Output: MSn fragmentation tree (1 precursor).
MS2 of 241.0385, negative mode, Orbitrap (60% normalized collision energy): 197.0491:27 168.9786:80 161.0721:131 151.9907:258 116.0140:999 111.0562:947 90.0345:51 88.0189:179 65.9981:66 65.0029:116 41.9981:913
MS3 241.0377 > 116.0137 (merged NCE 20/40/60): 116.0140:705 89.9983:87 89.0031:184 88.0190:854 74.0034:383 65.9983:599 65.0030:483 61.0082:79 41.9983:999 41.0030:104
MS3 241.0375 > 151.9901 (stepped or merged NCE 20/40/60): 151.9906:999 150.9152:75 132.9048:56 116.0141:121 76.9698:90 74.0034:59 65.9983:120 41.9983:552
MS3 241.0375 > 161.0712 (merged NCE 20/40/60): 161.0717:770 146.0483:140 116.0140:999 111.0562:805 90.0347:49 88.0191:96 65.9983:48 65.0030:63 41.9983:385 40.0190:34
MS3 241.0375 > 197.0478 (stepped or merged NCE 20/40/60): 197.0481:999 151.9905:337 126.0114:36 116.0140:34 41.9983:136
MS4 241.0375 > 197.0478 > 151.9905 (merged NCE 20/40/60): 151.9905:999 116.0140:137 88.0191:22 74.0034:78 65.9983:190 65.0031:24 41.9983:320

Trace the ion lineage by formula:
C10H10ClN2O3- -(C3H8ClNO2)-> C7H2NO-
C10H10ClN2O3- -(C3H7NO2)-> C7H3ClNO-
C10H10ClN2O3- -(CHClO2)-> C9H9N2O-
C10H10ClN2O3- -(CO2)-> C9H10ClN2O- -(C2H7N)-> C7H3ClNO-
1. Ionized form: [M-H]-
2. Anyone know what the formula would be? C10H11ClN2O3
3. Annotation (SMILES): CN(C)C(=O)Nc1ccc(C(=O)O)c(Cl)c1
4. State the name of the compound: 2-chloro-4-[(dimethylcarbamoyl)amino]benzoic acid
